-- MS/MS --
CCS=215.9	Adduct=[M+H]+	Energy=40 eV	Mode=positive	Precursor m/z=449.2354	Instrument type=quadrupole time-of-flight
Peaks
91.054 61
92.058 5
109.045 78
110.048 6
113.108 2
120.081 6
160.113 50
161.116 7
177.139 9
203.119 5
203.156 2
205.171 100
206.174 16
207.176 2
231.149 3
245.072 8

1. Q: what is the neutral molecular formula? C26H29FN4O2
2. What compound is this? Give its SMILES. CCN(C(=O)Nc1cccn(Cc2ccc(F)cc2)c1=O)C1CCN(Cc2ccccc2)C1
3. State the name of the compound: 3-(1-benzylpyrrolidin-3-yl)-3-ethyl-1-{1-[(4-fluorophenyl)methyl]-2-oxo-1,2-dihydropyridin-3-yl}urea
